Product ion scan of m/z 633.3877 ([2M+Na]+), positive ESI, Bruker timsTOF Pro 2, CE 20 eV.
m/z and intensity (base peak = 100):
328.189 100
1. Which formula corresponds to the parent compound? C18H27NO3
2. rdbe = 6
